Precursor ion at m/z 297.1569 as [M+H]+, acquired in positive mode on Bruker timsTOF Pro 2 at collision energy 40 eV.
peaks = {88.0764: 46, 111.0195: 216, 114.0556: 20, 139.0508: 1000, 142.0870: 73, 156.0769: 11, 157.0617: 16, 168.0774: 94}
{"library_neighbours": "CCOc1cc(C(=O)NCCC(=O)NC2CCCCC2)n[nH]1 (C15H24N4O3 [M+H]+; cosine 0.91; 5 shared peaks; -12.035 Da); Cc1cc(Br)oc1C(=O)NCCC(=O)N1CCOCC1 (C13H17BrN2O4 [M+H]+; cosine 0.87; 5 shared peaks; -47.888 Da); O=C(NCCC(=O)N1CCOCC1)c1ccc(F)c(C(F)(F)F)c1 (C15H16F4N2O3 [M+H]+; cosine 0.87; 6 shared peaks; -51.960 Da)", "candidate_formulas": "C13H20N4O4 (+3.9 ppm), C13H21ClN6 (-6.7 ppm), C15H24ClF3 (-7.6 ppm); 22 CHNOPSFCl formulas within 10 ppm", "formula": "C13H20N4O4", "precursor_ion": "C13H21N4O4+", "fragments": "168.0774 C7H10N3O2+; 142.0870 C7H12NO2+; 139.0508 C6H7N2O2+; 111.0195 C4H3N2O2+; 88.0764 C4H10NO+", "groups": "amide, morpholine, pyrazole", "smiles": "CCOc1cc(C(=O)NCCC(=O)N2CCOCC2)n[nH]1"}
